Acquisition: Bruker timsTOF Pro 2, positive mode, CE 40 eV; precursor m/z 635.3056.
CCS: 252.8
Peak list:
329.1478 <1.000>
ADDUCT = [2M+Na]+
FORMULA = C16H22N2O4
FRAGMENTS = 329.1478 C16H22N2NaO4+
